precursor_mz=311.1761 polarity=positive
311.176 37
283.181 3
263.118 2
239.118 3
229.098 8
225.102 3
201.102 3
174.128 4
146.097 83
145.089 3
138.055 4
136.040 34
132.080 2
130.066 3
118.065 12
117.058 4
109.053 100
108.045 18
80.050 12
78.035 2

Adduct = [M+H]+
Neutral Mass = 310.1681
Formula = C19H22N2O2
Smiles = CCC1(CC)CN(C(=O)c2ccn(C)c(=O)c2)c2ccccc21
Name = 4-(3,3-diethyl-2,3-dihydro-1H-indole-1-carbonyl)-1-methyl-1,2-dihydropyridin-2-one
Instrument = Bruker timsTOF Pro 2
Collision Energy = 40 eV
Ccs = 179.0
